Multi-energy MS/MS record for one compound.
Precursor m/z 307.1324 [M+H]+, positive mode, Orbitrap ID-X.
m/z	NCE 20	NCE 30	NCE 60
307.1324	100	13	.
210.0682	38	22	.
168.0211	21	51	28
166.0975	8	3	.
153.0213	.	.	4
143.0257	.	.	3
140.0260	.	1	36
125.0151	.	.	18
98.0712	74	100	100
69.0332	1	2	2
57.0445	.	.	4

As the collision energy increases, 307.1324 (C15H20ClN4O+) gives way to 98.0712 (C4H8N3+) as the dominant ion.
Question: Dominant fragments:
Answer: 210.0682 C11H13ClNO+, 168.0211 C8H7ClNO+, 140.0260 C7H7ClN+, 125.0151 C7H6Cl+, 98.0712 C4H8N3+
Question: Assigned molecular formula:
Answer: C15H19ClN4O
Question: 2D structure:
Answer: Cc1nc(C)n(C(C)CC(=O)Nc2cc(Cl)ccc2C)n1
